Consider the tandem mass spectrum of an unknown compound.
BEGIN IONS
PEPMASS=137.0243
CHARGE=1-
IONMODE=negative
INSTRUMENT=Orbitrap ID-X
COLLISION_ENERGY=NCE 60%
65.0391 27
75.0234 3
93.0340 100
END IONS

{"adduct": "[M-H]-", "formula": "C7H6O3", "smiles": "O=C(O)c1ccccc1O", "name": "salicylic acid", "reported_from": "Nicotiana tabacum, Filipendula ulmaria, among others"}
